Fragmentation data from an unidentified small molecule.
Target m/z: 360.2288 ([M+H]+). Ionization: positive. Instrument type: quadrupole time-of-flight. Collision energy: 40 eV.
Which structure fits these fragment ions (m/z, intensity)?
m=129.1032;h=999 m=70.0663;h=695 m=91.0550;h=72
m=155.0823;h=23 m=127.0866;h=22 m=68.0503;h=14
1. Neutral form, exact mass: 359.2209
2. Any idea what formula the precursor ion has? C20H30N3O3+
3. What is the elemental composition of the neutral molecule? C20H29N3O3
4. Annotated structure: CNC(=O)C1CCCN1C(=O)NC1CC(OCc2ccccc2)C1(C)C
5. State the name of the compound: N1-[3-(benzyloxy)-2,2-dimethylcyclobutyl]-N2-methylpyrrolidine-1,2-dicarboxamide
